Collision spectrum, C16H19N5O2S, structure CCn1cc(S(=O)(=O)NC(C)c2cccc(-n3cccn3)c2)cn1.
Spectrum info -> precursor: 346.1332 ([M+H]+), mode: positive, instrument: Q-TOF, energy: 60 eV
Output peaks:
mz,intensity
77.0386,56
103.0544,83
117.0701,61
130.0653,69
143.0733,60
144.0811,100
156.0686,74
171.0922,74
CCS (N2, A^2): 176.9
